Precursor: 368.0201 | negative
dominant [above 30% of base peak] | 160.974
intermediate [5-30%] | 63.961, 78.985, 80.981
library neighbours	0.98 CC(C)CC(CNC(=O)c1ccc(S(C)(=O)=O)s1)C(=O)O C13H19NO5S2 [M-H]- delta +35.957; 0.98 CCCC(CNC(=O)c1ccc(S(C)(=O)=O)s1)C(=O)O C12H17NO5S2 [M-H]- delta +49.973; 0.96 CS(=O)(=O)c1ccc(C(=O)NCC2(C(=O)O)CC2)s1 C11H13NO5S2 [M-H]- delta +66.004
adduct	[M-H]-
formula	C16H16ClNO3S2
fragments	160.974 C5H5O2S2-; 80.981 C4HS-; 78.985 CH3O2S-; 63.961 O2S-
smiles	CS(=O)(=O)c1ccc(C(=O)NC2CC(c3cccc(Cl)c3)C2)s1
instrument	Bruker timsTOF Pro 2
collision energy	40 eV
ccs	215.1
